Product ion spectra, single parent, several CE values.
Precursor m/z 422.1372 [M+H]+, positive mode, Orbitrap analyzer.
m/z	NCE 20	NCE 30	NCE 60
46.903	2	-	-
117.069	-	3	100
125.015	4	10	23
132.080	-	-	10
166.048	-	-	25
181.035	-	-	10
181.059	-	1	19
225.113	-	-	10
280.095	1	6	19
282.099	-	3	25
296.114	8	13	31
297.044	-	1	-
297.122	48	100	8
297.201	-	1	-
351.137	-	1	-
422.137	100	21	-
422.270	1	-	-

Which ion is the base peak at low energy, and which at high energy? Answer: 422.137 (C22H21ClN5O2+) and 117.069 (C9H9+), respectively.
Assign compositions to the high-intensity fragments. 297.122 C15H15N5O2+; 296.114 C15H14N5O2+; 282.099 C14H12N5O2+; 181.059 C6H7N5O2+; 125.015 C7H6Cl+; 117.069 C9H9+. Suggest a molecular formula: C22H20ClN5O2. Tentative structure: Cn1c(=O)[nH]c(=O)c2c1nc(N1CCc3ccccc3C1)n2Cc1ccccc1Cl.
